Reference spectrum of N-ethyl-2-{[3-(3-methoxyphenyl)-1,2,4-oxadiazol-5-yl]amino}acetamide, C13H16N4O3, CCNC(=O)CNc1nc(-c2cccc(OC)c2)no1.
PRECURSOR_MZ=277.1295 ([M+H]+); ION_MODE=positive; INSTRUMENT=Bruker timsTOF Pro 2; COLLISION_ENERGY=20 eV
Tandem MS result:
m/z 129.066 100; 149.072 94 = C8H9N2O+; 175.051 92 = C9H7N2O2+; 232.072 13 = C11H10N3O3+; 204.079 9 = C10H10N3O2+; 86.060 7 = C4H8NO+; 107.049 5 = C7H7O+; 101.035 4; 77.038 3 = C6H5+
Collision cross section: 166.6
